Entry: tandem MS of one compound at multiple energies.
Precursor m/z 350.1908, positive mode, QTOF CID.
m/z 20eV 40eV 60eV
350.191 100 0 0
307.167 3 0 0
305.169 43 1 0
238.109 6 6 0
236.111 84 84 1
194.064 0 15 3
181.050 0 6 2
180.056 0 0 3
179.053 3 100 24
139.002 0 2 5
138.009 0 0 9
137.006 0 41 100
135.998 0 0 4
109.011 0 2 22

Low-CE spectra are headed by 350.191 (C18H28N3O2S+); high-CE spectra are headed by 137.006 (C7H5OS+).
Fragmented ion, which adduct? [M+H]+
Fragmentation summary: 305.169 C17H25N2OS+; 236.111 C13H18NOS+; 194.064 C10H12NOS+; 179.053 C10H11OS+; 137.006 C7H5OS+; 109.011 C6H5S+
Q: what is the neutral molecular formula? C18H27N3O2S
Exam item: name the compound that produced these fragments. 1-(3-{[4-(propan-2-ylsulfanyl)phenyl]formamido}propyl)pyrrolidine-2-carboxamide
Structure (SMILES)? CC(C)Sc1ccc(C(=O)NCCCN2CCCC2C(N)=O)cc1
